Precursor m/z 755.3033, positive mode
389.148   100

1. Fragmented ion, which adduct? [2M+Na]+
2. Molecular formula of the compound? C21H22N2O4
3. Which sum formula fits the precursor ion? C42H44N4NaO8+
4. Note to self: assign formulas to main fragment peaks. 389.148 C21H22N2NaO4+
5. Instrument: Bruker timsTOF Pro 2
6. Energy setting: 20/40/60 eV combined
7. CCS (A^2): 262.2
